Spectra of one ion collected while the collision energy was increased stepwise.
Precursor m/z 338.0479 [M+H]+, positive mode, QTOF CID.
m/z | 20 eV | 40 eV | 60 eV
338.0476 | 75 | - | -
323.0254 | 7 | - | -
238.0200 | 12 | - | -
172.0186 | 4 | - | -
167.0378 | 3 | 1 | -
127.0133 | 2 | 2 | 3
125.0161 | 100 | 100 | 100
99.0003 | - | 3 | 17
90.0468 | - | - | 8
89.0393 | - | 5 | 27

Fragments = 89.0393 C7H5+
Formula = C13H12ClN5O2S
Smiles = CS(=O)c1nncn1Cc1nc(Cc2cccc(Cl)c2)no1
